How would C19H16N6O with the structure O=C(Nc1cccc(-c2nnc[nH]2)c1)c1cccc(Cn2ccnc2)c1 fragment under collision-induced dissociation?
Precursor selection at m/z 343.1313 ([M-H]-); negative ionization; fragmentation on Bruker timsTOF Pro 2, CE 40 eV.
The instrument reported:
strong (>30%): 185.047 [C9H5N4O-]
medium (5-30%): 142.042 [C8H4N3-] 157.077 [C10H9N2-] 301.109 343.132 [C19H15N6O-]
weak (<5%): 67.030 [C3H3N2-] 157.041 276.102 [C16H12N4O-]
CCS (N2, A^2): 193.9
